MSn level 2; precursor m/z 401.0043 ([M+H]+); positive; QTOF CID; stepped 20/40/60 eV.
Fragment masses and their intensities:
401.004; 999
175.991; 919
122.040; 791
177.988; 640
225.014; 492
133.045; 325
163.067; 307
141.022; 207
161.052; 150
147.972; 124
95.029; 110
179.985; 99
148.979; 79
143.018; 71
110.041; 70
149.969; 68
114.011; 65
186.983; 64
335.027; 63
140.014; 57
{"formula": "C15H11Cl2FN4O2S", "smiles": "Clc1cc(Cl)c(NS(=O)(=O)c2cnn(-c3ccccc3F)c2)nc1C"}
